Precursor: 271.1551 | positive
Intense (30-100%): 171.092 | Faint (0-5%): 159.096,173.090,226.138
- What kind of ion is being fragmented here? [M+H]+
- Formula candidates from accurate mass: C15H18N4O (-0.9 ppm), C9H23ClN4O3 (+7.2 ppm), C9H20F2N4O3 (-9.3 ppm); 17 CHNOPSFCl formulas within 10 ppm
- Top-ranked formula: C15H18N4O
- Product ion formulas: 171.092 C11H11N2+
- What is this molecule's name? 1-{[(3-methyl-1-phenyl-1H-pyrazol-4-yl)methyl]amino}cyclopropane-1-carboxamide
- What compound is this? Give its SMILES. Cc1nn(-c2ccccc2)cc1CNC1(C(N)=O)CC1
- Instrument: Bruker timsTOF Pro 2
- CE: 20 eV
- Collision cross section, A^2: 163.5
